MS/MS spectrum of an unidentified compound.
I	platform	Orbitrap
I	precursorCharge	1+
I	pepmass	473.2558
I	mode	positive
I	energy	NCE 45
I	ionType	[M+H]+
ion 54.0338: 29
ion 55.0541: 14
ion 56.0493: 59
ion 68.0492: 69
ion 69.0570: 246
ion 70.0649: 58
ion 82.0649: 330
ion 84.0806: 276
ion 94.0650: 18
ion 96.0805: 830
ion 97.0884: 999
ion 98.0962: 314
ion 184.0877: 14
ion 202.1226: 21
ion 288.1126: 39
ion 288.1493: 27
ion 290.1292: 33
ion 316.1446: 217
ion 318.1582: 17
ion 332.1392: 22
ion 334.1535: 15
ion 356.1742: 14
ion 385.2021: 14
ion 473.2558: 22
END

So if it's [M+H]+, the molecule itself is 473.2558 - 1.0073 = 472.2485 Da.
Neutral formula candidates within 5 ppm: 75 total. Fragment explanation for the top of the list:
C18H41N4O6PS +0.2 ppm, 97%
C26H37N2O4P -1.2 ppm, 98%
C21H37F4N2O3P +1.5 ppm, 98%
C19H34FN8O3P +2.1 ppm, 98%
C28H32N4O3 +2.3 ppm, 100%
The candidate C28H32N4O3 wins on explained fragment intensity; error +2.3 ppm, RDBE 15.
Can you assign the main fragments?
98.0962 C6H12N+, loss of C22H21N3O3
97.0884 C6H11N+, loss of C22H22N3O3
96.0805 C6H10N+, loss of C22H23N3O3
84.0806 C5H10N+, loss of C23H23N3O3
82.0649 C5H8N+, loss of C23H25N3O3
69.0570 C4H7N+, loss of C24H26N3O3
68.0492 C4H6N+, loss of C24H27N3O3
Identified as Pacritinib (C28H32N4O3); SMILES: C1=CCOCc2cc(ccc2OCCN2CCCC2)Nc2nccc(n2)-c2cccc(c2)COC1
Any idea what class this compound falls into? Benzenoids > Phenol ethers
